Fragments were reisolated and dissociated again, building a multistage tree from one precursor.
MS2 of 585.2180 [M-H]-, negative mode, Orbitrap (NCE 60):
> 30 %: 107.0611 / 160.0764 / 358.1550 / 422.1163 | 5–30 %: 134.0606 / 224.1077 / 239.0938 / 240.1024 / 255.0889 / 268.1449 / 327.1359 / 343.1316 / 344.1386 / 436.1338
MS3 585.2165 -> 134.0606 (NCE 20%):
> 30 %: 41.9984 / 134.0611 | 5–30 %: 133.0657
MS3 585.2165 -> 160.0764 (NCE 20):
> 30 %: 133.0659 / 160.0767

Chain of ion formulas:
C32H33N4O5S- -(C24H25N3O4S)-> C8H8NO-
C32H33N4O5S- -(C22H23N3O4S)-> C10H10NO-
Formula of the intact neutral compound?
C32H34N4O5S
SMILES:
COc1ccc(-c2cccc(C(=O)N(C)C)c2)cc1S(=O)(=O)Nc1cccc(NCCNC(=O)c2cccc(C)c2)c1
Putative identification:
Orexin 2 Receptor Agonist
